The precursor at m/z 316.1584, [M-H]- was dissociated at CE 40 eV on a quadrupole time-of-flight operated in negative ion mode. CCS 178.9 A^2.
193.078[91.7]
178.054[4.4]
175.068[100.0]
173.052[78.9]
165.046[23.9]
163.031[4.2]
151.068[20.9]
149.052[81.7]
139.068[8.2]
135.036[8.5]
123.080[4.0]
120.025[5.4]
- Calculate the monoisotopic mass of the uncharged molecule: 317.1652
- What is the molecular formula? C16H20FN5O
- Annotate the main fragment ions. 193.078 C10H10FN2O-; 175.068 C10H8FN2-; 173.052 C10H6FN2-; 165.046 C8H6FN2O-; 149.052 C8H6FN2-
- Which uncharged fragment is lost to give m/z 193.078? C6H9N3
- SMILES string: CC(C)c1nc(CN2CCC(=O)N(C)c3cc(F)ccc32)n[nH]1
